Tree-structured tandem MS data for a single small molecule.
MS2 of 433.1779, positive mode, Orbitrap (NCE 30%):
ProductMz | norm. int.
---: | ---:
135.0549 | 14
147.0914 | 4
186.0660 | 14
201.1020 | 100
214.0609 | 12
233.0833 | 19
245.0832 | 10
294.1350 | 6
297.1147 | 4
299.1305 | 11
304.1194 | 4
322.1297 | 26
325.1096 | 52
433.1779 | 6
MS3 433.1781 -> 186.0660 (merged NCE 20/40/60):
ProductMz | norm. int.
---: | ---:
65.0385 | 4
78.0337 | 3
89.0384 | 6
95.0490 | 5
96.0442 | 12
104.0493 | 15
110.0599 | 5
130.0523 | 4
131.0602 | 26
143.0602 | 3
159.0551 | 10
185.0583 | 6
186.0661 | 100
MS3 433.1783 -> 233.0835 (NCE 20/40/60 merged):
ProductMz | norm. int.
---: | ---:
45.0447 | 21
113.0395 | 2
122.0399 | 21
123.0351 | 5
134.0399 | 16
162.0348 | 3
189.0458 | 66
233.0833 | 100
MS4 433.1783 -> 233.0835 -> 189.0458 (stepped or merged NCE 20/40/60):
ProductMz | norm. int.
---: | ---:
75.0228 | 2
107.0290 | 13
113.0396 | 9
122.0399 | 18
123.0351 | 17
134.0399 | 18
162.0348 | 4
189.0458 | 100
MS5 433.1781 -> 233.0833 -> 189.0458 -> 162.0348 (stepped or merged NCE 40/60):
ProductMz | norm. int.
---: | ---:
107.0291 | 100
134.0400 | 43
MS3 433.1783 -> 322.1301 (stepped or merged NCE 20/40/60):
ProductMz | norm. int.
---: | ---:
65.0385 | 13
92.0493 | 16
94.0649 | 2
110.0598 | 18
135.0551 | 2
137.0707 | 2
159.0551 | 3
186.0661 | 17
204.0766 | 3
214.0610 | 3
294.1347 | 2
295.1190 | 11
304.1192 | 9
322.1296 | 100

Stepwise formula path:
C23H22FN6O2+ -(C13H14FN3O)-> C10H8N3O+
C23H22FN6O2+ -(C6H6FN)-> C17H16N5O2+
Name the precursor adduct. [M+H]+. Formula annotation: C23H21FN6O2. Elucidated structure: C1CC(C(=O)Nc2cccc(C)n2)CN(c2ncnc3onc(-c4ccc(F)cc4)c23)C1.
